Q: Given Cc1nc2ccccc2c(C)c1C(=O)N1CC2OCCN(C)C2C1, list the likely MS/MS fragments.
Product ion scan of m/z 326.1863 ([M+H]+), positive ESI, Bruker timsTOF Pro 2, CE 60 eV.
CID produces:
mz: [89.039,115.054,116.049,117.057,127.055,128.062,129.070,141.058,143.073,154.065,155.073,156.081,184.076]
relInt: [0.05,0.24,0.05,0.04,0.22,0.61,1.00,0.12,0.02,0.17,0.17,0.81,0.36]
assignment: [null,null,null,null,"C10H7+",null,null,"C10H7N+","C10H9N+","C11H8N+","C11H9N+","C11H10N+","C12H10NO+"]
Collision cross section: 177.6
